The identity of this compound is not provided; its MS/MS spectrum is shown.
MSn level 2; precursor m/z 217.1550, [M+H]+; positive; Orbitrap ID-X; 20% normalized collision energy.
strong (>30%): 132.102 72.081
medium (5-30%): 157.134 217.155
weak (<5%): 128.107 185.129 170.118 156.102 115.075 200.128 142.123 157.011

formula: C10H20N2O3
smiles: COC(=O)C(NC(=O)C(C)CN)C(C)C
